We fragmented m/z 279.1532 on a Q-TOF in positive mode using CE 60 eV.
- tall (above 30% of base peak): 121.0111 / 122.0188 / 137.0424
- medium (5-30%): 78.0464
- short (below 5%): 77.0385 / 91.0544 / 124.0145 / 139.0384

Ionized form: [M+H]+
Neutral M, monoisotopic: 278.1453
Formula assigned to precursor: C15H23N2OS+
Major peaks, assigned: 137.0424 C8H9S+, 122.0188 C7H6S+, 121.0111 C7H5S+
The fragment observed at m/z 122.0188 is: C7H6S+
What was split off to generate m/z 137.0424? C7H14N2O
Peaks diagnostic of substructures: 91.0544 = benzyl/tropylium; 77.0385 = phenyl
Molecular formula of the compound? C15H22N2OS
How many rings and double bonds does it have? 6
What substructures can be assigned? amide; tertiary amine; thioether; benzene ring
Predicted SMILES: CSc1ccc(CN(C)CCC(=O)NC2CC2)cc1
Proper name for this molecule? N-cyclopropyl-3-[methyl({[4-(methylsulfanyl)phenyl]methyl})amino]propanamide
